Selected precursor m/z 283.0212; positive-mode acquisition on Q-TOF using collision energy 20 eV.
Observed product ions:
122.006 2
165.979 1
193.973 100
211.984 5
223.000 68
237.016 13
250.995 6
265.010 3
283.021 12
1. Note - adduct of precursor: [M+H]+
2. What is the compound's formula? C11H10N2O3S2
3. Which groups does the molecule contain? ester; amide; methoxy; thiophene; thiazole
4. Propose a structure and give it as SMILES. s1cccc1-c1nc(C(=O)NCC(=O)OC)cs1
5. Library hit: methyl 2-{[2-(thiophen-2-yl)-1,3-thiazol-4-yl]formamido}acetate
